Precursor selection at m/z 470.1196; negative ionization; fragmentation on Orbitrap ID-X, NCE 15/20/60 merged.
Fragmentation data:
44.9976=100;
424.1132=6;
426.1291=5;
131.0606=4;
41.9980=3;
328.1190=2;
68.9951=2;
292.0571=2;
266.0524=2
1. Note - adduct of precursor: [M+HCOO]-
2. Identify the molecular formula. C20H14F3N7O
3. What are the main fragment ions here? 426.1291 C20H15F3N7O-; 424.1132 C20H13F3N7O-; 41.9980 CNO-
4. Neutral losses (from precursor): CH2O2 (formic acid from the adduct) to 424.1132
5. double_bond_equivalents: 16
6. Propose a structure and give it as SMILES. C(F)(F)(F)c1nc(-c2ccc(C(N)=O)cc2)ncc1-c1nnnn1-c1ccc(C)cc1
